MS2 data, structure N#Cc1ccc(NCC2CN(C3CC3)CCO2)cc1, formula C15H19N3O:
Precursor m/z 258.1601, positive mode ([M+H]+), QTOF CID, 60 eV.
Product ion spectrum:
68.050   7 = C4H6N+, 70.067   5 = C4H8N+, 74.016   7 = C6H2+
75.024   20 = C6H3+, 76.019   5, 76.032   4 = C6H4+
77.040   41 = C6H5+, 80.050   5 = C5H6N+, 82.066   6 = C5H8N+
84.082   5 = C5H10N+, 96.082   6 = C6H10N+, 102.034   100 = C7H4N+
103.042   38 = C7H5N+, 104.050   55 = C7H6N+, 129.046   5 = C8H5N2+
130.041   15, 130.065   4 = C9H8N+, 131.061   93 = C8H7N2+
142.053   11 = C9H6N2+, 155.062   6 = C10H7N2+
